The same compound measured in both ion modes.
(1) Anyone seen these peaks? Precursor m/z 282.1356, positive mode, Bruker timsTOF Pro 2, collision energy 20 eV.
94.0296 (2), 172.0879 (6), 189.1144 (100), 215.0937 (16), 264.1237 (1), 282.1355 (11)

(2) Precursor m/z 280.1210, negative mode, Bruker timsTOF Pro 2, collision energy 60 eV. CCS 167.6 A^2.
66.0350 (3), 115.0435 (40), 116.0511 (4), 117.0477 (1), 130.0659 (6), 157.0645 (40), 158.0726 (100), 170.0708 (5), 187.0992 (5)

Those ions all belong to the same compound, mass 281.1283 from 282.1356 as [M+H]+, 281.1283 from 280.1210 as [M-H]-.
Formula: C15H15N5O
Fragments: from the [M-H]- precursor, 187.0992 C10H11N4-; 158.0726 C9H8N3-; 66.0350 C4H4N-
Smiles: n1c(-c2ccccc2)n[nH]c1CCNC(=O)c1ccc[nH]1
